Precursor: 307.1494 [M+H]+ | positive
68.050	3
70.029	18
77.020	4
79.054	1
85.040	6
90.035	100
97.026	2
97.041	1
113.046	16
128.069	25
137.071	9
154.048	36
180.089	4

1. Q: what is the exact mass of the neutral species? 306.1416
2. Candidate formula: C11H17F3N6O
3. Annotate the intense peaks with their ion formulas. 180.089 C7H10N5O+, 154.048 C5H7F3NO+, 128.069 C4H9F3N+, 85.040 C3H5N2O+, 77.020 C3H3F2+, 70.029 C3H4NO+
4. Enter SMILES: CC(NC(=O)N(C)CCC(F)(F)F)c1nnnn1C1CC1
5. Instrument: Bruker timsTOF Pro 2
6. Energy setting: 40 eV
7. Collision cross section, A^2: 163.7
